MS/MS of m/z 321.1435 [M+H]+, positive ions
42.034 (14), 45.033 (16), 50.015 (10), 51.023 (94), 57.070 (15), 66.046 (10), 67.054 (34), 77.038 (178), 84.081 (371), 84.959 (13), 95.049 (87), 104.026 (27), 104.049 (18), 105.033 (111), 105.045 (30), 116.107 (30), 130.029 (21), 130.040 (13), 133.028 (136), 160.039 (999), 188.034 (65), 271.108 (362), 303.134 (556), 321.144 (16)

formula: C16H20N2O5
fragments: 303.134 C16H19N2O4+; 160.039 C9H6NO2+; 84.081 C5H10N+
smiles: COCCC(C)(O)CNC(=O)CN1C(=O)c2ccccc2C1=O
instrument: Orbitrap ID-X, MSn scans merged into one pseudo-MS2
collision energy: merged NCE 15/20/40/60
